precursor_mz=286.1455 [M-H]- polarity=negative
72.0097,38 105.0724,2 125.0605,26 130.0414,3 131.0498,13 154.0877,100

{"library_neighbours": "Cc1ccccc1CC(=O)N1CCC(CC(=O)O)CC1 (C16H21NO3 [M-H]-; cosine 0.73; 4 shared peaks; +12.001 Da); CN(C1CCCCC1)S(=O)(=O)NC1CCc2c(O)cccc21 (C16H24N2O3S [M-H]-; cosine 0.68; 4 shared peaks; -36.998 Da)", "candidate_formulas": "C14H22FNO4 (-1.8 ppm), C17H21NO3 (+2.2 ppm), C12H22ClN5O (+5.2 ppm), C11H22N5O2P (+5.8 ppm), C12H21F4NO2 (+6.7 ppm); 16 CHNOPSFCl formulas within 10 ppm", "formula": "C17H21NO3", "fragments": "154.0877 C8H12NO2-; 131.0498 C9H7O-; 125.0605 C7H9O2-; 72.0097 C2H2NO2-", "smiles": "Cc1ccccc1CC(=O)N1CC2(CCCC2)C1C(=O)O", "instrument": "Bruker timsTOF Pro 2", "collision_energy": "60 eV", "ccs": "171.7"}
